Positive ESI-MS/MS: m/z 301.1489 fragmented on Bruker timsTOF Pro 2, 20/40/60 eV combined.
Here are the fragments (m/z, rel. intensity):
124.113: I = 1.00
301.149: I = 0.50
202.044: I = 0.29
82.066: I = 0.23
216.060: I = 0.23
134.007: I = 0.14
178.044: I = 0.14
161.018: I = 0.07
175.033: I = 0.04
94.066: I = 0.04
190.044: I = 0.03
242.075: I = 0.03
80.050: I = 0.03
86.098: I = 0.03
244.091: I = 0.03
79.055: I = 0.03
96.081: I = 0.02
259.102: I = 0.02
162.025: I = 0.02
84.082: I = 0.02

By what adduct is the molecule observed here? [M+H]+
Which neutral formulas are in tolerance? C16H20N4S (+2.5 ppm), C13H18F2N4O2 (+6.1 ppm), C10H25ClN4O2S (+9.8 ppm); 29 CHNOPSFCl formulas within 10 ppm
Suggest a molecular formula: C16H20N4S
Peak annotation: 216.060 C11H10N3S+, 202.044 C10H8N3S+, 178.044 C8H8N3S+, 124.113 C8H14N+, 82.066 C5H8N+
Which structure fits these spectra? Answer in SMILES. CC1CC(Nc2cncc(-c3cccs3)n2)CN1C1CC1
